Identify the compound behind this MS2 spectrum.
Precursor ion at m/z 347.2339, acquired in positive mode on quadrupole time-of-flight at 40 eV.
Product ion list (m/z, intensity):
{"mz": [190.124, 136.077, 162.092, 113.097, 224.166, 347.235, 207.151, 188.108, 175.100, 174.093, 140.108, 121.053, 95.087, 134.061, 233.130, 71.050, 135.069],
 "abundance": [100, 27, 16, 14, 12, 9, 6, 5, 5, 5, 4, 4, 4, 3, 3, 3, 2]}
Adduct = [M+H]+
Formula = C20H30N2O3
Smiles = CCC1OCCCC1C(=O)NC1CCN(c2ccccc2OC)CC1
